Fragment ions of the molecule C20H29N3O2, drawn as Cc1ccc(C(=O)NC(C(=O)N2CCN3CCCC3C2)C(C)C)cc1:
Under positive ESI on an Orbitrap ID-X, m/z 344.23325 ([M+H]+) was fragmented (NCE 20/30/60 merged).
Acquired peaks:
> m/z:55.05391, intensity:3, ann:C4H7+
> m/z:84.08034, intensity:8, ann:C5H10N+
> m/z:91.05383, intensity:5, ann:C7H7+
> m/z:109.06425, intensity:4, ann:C7H9O+
> m/z:112.07528, intensity:3, ann:C6H10NO+
> m/z:119.04871, intensity:100, ann:C8H7O+
> m/z:125.10692, intensity:9, ann:C7H13N2+
> m/z:127.12260, intensity:91, ann:C7H15N2+
> m/z:140.10666, intensity:5, ann:C8H14NO+
> m/z:190.12254, intensity:31, ann:C12H16NO+
> m/z:205.12228, intensity:2
> m/z:206.09222, intensity:2, ann:C10H12N3O2+
> m/z:218.11765, intensity:10, ann:C13H16NO2+
> m/z:344.23386, intensity:3, ann:C20H30N3O2+
